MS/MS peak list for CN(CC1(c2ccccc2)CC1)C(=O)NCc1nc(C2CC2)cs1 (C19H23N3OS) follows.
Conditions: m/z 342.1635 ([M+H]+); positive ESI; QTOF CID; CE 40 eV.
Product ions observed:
m/z 138.0377 100 [C7H8NS+]; 131.0859 43 [C10H11+]; 103.0547 20 [C8H7+]; 91.0546 18 [C7H7+]; 181.0433 13 [C8H9N2OS+]; 98.0186 7; 188.1073 6 [C12H14NO+]; 97.0110 6; 129.0702 5 [C10H9+]; 111.0265 5; 116.0624 4 [C9H8+]; 160.1123 3 [C11H14N+]; 160.0759 3 [C10H10NO+]; 162.1282 2 [C11H16N+]
